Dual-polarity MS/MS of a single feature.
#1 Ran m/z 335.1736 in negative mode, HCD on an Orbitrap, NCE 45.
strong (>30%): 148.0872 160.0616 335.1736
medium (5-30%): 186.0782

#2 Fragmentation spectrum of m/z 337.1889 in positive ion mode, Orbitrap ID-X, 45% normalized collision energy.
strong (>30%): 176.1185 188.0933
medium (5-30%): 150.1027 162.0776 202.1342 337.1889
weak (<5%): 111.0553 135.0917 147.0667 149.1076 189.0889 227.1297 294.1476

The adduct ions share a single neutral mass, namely 336.1809 from 335.1736 as [M-H]-; 336.1816 from 337.1889 as [M+H]+.
Which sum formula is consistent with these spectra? C17H20N8
Main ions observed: from the [M+H]+ precursor, 202.1342 C12H16N3+; 188.0933 C9H10N5+; 176.1185 C10H14N3+; 162.0776 C7H8N5+; 150.1027 C8H12N3+
Structure, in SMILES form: Cc1nc2c(c(N3CCN(c4ncnc5nc[nH]c45)CC3)n1)CCC2
